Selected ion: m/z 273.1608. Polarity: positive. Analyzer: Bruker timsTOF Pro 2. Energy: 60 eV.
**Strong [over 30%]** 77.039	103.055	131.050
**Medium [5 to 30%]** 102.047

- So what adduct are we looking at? [M+H]+
- Predicted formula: C16H20N2O2
- Structure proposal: c12ccccc1occ2CN1CCC(NC(C)=O)CC1
